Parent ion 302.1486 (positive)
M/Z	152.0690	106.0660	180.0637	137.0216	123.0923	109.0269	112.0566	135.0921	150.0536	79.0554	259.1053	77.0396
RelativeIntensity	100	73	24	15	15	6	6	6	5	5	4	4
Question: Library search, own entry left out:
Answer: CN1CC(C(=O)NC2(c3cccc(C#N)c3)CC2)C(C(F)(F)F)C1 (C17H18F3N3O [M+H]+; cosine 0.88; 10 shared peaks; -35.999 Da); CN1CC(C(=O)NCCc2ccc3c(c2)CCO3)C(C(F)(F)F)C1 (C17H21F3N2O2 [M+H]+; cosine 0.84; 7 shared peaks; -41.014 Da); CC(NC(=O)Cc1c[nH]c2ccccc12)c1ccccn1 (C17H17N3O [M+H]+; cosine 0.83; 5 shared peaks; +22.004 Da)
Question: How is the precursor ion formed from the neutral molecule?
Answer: [M+H]+
Question: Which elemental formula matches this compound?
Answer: C14H18F3N3O
Question: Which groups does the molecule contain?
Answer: amide; tertiary amine; pyridine; pyrrolidine; trifluoromethyl
Question: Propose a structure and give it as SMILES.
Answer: Cc1cccnc1CNC(=O)C1CN(C)CC1C(F)(F)F
Question: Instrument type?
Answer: Bruker timsTOF Pro 2
Question: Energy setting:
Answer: 40 eV
